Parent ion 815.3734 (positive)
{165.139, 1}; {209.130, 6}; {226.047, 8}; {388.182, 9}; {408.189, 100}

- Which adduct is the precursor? [2M+H]+
- Neutral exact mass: 407.1821
- Elemental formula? C21H24F3N3O2
- Precursor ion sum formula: C42H49F6N6O4+
- Assign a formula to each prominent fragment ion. 408.189 C21H25F3N3O2+
- Output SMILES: Cn1c(C(=O)N2CCCC(N3CCCCC3=O)C2)cc2cc(C(F)(F)F)ccc21
- What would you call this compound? 1'-[1-methyl-5-(trifluoromethyl)-1H-indole-2-carbonyl]-[1,3'-bipiperidin]-2-one
- Which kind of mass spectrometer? Bruker timsTOF Pro 2
- Collision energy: 40 eV
- Collision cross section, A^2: 270.1
